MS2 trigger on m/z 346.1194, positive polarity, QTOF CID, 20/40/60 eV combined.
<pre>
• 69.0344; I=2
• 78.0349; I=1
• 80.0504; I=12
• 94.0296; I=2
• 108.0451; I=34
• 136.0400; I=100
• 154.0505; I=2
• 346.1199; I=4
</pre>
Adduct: [M+H]+
Candidate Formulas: C20H15N3O3 (+2.3 ppm), C12H25ClFN3OS2 (+2.8 ppm), C16H19F3NO2P (+4.6 ppm); 77 CHNOPSFCl formulas within 10 ppm
Formula: C20H15N3O3
Precursor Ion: C20H16N3O3+
Smiles: N#Cc1ccc(Oc2cccc(NC(=O)c3ncoc3C3CC3)c2)cc1
